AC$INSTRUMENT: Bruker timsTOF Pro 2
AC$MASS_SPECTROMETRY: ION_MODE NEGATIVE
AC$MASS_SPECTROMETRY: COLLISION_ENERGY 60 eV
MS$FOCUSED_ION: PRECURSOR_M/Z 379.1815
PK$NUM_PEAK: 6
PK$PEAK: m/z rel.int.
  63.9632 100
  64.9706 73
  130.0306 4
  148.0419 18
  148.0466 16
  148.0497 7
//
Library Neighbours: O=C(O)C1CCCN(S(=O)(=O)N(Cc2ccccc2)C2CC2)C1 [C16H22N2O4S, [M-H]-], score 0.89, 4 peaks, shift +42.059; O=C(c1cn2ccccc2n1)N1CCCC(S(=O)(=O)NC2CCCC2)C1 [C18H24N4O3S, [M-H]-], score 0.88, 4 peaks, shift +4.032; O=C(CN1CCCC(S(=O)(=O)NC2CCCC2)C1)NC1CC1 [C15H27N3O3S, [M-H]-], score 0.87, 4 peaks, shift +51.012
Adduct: [M-H]-
Candidate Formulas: C18H28N4O3S (+1.5 ppm), C11H28F3N6O3P (-6.5 ppm), C17H27F3N2O4 (-9.2 ppm); 64 CHNOPSFCl formulas within 10 ppm
Formula: C18H28N4O3S
Fragments: 148.0497 C7H6N3O-, 130.0306 C8H4NO-, 64.9706 HO2S-, 63.9632 O2S-
Smiles: CN(C)c1ncccc1C(=O)N1CCCC(S(=O)(=O)NC2CCCC2)C1
